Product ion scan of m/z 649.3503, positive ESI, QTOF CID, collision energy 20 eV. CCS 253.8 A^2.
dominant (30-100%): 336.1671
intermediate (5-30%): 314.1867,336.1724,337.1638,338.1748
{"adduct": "[2M+Na]+", "neutral_mass": "313.1790", "formula": "C18H23N3O2", "precursor_ion": "C36H46N6NaO4+"}
